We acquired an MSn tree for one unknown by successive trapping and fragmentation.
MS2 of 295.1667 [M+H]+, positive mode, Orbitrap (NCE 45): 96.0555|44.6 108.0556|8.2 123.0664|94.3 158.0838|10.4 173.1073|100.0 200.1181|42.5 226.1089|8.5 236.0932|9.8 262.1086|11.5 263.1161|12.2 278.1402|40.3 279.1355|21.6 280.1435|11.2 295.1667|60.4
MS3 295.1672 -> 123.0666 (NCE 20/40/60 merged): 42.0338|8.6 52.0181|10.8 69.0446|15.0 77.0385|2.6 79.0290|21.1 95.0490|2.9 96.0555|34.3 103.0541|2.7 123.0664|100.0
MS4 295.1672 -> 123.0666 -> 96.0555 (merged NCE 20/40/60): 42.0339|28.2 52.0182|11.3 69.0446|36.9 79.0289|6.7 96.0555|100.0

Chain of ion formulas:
C16H19N6+ -(C11H12N2)-> C5H7N4+ -(CHN)-> C4H6N3+
Question: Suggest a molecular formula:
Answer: C16H18N6
Question: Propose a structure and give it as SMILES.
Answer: CC(C)c1ccc2ncnc(NCc3nccc(N)n3)c2c1
